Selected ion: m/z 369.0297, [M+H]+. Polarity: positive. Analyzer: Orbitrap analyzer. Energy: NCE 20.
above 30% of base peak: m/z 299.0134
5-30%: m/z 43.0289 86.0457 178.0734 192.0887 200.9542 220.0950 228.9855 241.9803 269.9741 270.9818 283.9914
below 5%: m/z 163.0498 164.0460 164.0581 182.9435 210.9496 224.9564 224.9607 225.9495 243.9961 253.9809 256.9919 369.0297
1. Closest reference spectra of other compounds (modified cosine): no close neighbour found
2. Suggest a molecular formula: C12H13BrN6O3
3. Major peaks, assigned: 283.9914 C11H11BrNO3+; 253.9809 C10H9BrNO2+; 241.9803 C9H9BrNO2+; 228.9855 C9H10BrO2+; 200.9542 C7H6BrO2+; 86.0457 CH4N5+
4. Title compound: 4-{[(5-amino-1H-tetraazol-1-yl)imino]methyl}-5-bromo-2-ethoxyphenyl acetate
5. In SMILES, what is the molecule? C(=Nn1nnnc1N)c1cc(OCC)c(OC(C)=O)cc1Br
